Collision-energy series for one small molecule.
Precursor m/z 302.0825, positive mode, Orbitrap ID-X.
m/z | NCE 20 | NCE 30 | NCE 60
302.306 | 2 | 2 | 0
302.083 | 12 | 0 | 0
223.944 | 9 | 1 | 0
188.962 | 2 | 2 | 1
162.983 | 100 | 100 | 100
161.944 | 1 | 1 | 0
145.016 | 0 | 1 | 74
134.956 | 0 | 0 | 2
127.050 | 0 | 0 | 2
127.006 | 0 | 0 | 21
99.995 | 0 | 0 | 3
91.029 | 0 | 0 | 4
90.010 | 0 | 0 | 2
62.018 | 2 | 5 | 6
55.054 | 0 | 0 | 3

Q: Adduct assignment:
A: [M+H]+
Q: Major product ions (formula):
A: 162.983 C5H5Cl2N2+, 127.006 C5H4ClN2+
Q: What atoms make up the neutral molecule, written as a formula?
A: C13H17Cl2N3O
Q: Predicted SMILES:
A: O=C(Nc1cc(Cl)nc(Cl)c1)NC1CCCCCC1
Q: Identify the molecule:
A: N-cycloheptyl-N'-(2,6-dichloro-4-pyridinyl)urea
